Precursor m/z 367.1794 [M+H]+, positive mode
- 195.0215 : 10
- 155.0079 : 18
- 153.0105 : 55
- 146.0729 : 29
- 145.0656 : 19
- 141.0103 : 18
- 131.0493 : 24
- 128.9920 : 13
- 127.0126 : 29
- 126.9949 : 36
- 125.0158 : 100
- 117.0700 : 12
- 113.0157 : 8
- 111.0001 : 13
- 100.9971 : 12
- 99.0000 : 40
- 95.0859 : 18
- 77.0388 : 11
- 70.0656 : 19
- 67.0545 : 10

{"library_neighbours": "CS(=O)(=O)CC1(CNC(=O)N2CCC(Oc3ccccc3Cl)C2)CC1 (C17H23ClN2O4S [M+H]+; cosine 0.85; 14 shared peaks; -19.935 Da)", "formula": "C19H27ClN2O3", "fragments": "153.0105 C8H6ClO+; 131.0493 C9H7O+; 126.9949 C6H4ClO+; 125.0158 C7H6Cl+; 99.0000 C5H4Cl+", "rdbe": "7", "groups": "methoxy, urea, benzene ring, pyrrolidine, aryl chloride", "smiles": "COCCC1(CNC(=O)N2CCC(Oc3ccccc3Cl)C2)CCC1", "instrument": "Bruker timsTOF Pro 2", "collision_energy": "60 eV", "ccs": "185.6"}
